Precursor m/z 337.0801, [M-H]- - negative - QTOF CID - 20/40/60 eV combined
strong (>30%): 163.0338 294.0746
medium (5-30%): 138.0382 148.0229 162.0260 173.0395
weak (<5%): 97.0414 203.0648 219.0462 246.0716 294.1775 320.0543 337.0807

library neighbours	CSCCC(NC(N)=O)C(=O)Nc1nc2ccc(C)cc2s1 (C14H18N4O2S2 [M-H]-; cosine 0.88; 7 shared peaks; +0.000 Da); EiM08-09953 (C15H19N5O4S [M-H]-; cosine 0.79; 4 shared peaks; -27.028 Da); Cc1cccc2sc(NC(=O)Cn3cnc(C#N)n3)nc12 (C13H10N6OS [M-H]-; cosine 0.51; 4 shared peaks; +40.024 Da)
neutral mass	338.0871
formula	C14H18N4O2S2
precursor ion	C14H17N4O2S2-
groups	amide, urea, thioether, benzene ring, thiazole
smiles	CSCCC(NC(N)=O)C(=O)Nc1nc2c(C)cccc2s1
name	2-(carbamoylamino)-N-(4-methyl-1,3-benzothiazol-2-yl)-4-(methylsulfanyl)butanamide
